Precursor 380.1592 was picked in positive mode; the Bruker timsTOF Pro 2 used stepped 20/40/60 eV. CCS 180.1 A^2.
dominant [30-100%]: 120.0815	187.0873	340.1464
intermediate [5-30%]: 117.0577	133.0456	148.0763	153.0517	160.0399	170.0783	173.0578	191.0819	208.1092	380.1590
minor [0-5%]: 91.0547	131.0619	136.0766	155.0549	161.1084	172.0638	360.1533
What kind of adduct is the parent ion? [M+H]+
Formulas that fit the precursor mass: C13H22F5N3O4 (-3.0 ppm), C19H20F3N3O2 (+3.1 ppm), C17H28F2NO2PS (-7.2 ppm); 93 CHNOPSFCl formulas within 10 ppm
Deduce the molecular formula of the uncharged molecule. C19H20F3N3O2
Main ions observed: 360.1533 C19H20F2N3O2+, 340.1464 C19H19FN3O2+, 208.1092 C10H14N3O2+, 191.0819 C10H11N2O2+, 173.0578 C9H8F3+, 160.0399 C9H6NO2+, 117.0577 C8H7N+, 91.0547 C7H7+
Diagnostic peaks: 91.0547 = benzyl/tropylium
Annotated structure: FC(F)(F)c1ccc(C(C)NC(=O)NCc2ccc(C(=O)NC)cc2)cc1
